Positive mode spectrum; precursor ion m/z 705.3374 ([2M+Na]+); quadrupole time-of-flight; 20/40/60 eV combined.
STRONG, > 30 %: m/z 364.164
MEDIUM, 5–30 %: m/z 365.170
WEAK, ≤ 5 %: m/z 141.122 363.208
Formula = C19H23N3O3
Fragments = 364.164 C19H23N3NaO3+
